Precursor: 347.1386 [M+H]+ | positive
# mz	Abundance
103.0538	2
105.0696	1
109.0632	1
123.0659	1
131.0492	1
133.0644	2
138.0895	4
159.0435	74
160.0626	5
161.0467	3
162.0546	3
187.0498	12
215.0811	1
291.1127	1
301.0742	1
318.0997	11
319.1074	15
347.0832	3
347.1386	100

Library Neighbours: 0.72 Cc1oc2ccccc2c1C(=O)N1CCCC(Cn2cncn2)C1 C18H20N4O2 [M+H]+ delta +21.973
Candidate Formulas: C19H20F2N2S (-0.6 ppm), C13H19F5N2O3 (-0.8 ppm), C21H18N2O3 (-1.2 ppm), C11H24FN2O7P (+2.3 ppm), C16H21F3N2OS (-3.9 ppm); 40 CHNOPSFCl formulas within 5 ppm
Formula: C21H18N2O3
Precursor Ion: C21H19N2O3+
Fragments: 319.1074 C19H15N2O3+; 318.0997 C19H14N2O3+; 187.0498 C10H7N2O2+; 162.0546 C9H8NO2+; 161.0467 C9H7NO2+; 160.0626 C9H8N2O+; 159.0435 C10H7O2+
Groups: amide; benzene ring; pyridine; furan
Smiles: N(C(=O)c1oc2ccccc2c1C)c1ccc(OCC)c2ncccc12
Instrument: Orbitrap ID-X
Collision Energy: NCE 20/45/60 merged
